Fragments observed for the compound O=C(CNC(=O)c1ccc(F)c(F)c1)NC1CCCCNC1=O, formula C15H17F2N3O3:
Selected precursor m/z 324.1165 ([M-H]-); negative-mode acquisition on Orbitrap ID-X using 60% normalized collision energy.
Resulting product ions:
mz,intensity
41.9982,88
93.0141,14
113.0205,100
152.0312,13
